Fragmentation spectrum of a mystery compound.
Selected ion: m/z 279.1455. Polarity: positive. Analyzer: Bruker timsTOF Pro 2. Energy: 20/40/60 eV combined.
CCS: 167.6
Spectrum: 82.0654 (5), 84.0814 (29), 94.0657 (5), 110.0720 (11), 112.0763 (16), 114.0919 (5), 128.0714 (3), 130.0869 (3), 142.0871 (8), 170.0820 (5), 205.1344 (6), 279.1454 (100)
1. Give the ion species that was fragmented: [M+H]+
2. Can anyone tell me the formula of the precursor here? C13H19N4O3+
3. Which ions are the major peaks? 112.0763 C6H10NO+, 110.0720 C5H8N3+, 84.0814 C5H10N+
4. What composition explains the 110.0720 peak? C5H8N3+
5. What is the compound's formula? C13H18N4O3
6. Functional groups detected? carboxylic acid, amide, piperidine
7. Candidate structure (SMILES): N1(C(=O)Cn2cc(C3CC3)nn2)CCCCC1C(=O)O
